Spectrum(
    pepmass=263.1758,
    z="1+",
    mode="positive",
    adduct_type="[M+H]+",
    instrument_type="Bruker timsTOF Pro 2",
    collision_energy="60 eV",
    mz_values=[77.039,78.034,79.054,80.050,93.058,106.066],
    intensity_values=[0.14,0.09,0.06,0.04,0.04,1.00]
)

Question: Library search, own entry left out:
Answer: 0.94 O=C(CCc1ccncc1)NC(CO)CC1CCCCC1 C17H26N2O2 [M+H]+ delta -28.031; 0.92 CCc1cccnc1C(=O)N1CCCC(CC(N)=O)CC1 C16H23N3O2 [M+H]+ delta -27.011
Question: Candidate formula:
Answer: C15H22N2O2
Question: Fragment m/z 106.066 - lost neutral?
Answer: C8H15NO2
Question: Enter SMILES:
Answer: CC(O)C1CCN(C(=O)CCc2ccncc2)CC1
